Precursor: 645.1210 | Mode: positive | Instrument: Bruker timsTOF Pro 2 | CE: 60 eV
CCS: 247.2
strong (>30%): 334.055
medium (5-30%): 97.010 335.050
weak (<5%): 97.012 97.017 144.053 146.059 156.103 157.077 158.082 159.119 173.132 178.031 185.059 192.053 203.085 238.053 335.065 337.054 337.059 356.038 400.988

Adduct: [2M+Na]+
Formula: C14H17NO3S2
Rdbe: 7
Smiles: c1c(CC)ccc(OC)c1S(=O)(=O)NCc1cccs1
